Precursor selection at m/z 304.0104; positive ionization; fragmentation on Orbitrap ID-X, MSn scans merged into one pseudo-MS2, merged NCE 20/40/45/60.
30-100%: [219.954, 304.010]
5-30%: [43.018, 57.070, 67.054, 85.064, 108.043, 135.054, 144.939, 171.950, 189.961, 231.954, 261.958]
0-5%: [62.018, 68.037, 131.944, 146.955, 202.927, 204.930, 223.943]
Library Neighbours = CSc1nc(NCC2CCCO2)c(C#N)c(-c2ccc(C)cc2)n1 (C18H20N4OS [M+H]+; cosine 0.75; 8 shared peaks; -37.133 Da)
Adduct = [M+H]+
Neutral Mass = 303.0041
Formula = C10H14BrN3OS
Fragments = 231.954 C6H7BrN3S+, 219.954 C5H7BrN3S+, 204.930 C4H4BrN3S+, 171.950 C4H3BrN3+, 85.064 C5H9O+, 67.054 C5H7+, 57.070 C4H9+, 43.018 C2H3O+
Diagnostic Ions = 57.070 = butyl cation
Name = 5-bromo-2-(methylsulfanyl)-N-[(oxolan-2-yl)methyl]pyrimidin-4-amine
Smiles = CSc1ncc(Br)c(NCC2CCCO2)n1
